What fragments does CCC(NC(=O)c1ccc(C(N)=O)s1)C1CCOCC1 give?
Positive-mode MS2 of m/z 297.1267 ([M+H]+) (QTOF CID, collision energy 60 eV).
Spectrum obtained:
peaks <- data.frame(peak_mz = c(79.055, 82.995, 85.011, 110.991, 153.997),
  rel = c(4, 10, 6, 100, 16),
  assignment = c("C6H7+", "C4H3S+", "C4H5S+", "C5H3OS+", "C6H4NO2S+"))
